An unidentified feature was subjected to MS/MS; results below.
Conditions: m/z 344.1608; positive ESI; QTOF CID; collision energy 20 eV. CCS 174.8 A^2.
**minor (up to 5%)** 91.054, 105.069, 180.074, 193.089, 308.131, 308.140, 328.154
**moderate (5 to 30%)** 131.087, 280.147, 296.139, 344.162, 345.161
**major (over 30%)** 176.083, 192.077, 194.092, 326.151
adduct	[M+H]+
formula	C18H21N3O4
smiles	Cn1ncc(C(=O)O)c1C(=O)N1CCOC(CCc2ccccc2)C1
